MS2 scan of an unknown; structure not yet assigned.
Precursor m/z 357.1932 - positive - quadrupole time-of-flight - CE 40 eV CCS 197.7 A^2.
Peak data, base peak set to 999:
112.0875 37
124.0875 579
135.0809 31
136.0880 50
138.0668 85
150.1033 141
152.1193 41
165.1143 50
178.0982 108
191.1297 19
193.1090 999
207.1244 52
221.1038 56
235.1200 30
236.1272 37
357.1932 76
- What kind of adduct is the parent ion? [M+H]+
- Major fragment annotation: 221.1038 C10H13N4O2+, 207.1244 C10H15N4O+, 193.1090 C9H13N4O+, 178.0982 C9H12N3O+, 165.1143 C8H13N4+, 150.1033 C8H12N3+, 138.0668 C6H8N3O+, 124.0875 C6H10N3+
- Which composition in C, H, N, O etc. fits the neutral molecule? C19H24N4O3
- Functional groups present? amide; lactam; benzene ring; pyrazole
- Structure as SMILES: CCc1ccc(OCC(=O)NC2CCN(c3cc(C)nn3C)C2=O)cc1
- Compound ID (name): N-[1-(1,3-dimethyl-1H-pyrazol-5-yl)-2-oxopyrrolidin-3-yl]-2-(4-ethylphenoxy)acetamide
